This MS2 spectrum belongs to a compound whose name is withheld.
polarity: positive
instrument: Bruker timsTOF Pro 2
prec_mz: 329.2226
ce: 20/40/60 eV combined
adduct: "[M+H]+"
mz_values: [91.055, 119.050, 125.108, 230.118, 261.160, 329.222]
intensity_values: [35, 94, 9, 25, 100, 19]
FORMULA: C20H28N2O2
SMILES: Cc1ccc(C(=O)N2CCCC(C(=O)N(C)C(C)C3CC3)C2)cc1
